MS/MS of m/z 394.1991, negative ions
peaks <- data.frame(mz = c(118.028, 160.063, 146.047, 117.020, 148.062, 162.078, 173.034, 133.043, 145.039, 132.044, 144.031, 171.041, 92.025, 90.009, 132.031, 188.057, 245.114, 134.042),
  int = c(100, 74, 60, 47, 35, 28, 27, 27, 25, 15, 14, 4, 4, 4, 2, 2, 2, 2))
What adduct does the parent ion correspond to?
[M-H]-
Computed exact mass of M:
395.2070
Candidate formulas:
C12H26F5N7O2 (-1.1 ppm), C20H25N7O2 (-1.5 ppm), C25H30FNS (-4.9 ppm), C19H29F4NO3 (-5.0 ppm); 59 CHNOPSFCl formulas within 10 ppm
Molecular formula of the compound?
C20H25N7O2
What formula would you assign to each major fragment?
160.063 C7H6N5-, 146.047 C6H4N5-, 118.028 C7H4NO-
Give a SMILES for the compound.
COc1cccc(N2CCC(CNC(=O)CN(C)c3ncnc4nc[nH]c34)C2)c1
Instrument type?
Bruker timsTOF Pro 2
CE:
60 eV
CCS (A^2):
202.1
